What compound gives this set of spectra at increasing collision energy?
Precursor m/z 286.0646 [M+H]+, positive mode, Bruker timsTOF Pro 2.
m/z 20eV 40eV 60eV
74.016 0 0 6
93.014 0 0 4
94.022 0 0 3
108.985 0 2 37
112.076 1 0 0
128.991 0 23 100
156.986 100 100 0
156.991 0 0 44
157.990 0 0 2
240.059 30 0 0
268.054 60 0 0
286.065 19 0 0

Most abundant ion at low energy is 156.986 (C7H3ClFO+); at high energy it is 128.991 (C6H3ClF+).
Peak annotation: 268.054 C13H12ClFNO2+, 240.059 C12H12ClFNO+, 156.986 C7H3ClFO+, 128.991 C6H3ClF+, 108.985 C6H2Cl+. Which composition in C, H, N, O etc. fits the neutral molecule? C13H13ClFNO3. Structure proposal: O=C(O)C1CCCN(C(=O)c2cccc(F)c2Cl)C1. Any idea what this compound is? 1-(2-chloro-3-fluorobenzoyl)piperidine-3-carboxylic acid.
